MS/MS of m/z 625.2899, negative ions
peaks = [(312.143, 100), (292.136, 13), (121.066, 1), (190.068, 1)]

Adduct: [2M-H]-
Formula: C16H21F2NO3
Smiles: CC(C(=O)NCC1(O)CCC(F)(F)CC1)c1cccc(O)c1
Name: N-[(4,4-difluoro-1-hydroxycyclohexyl)methyl]-2-(3-hydroxyphenyl)propanamide
Instrument: Bruker timsTOF Pro 2
Collision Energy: 40 eV
Ccs: 237.9
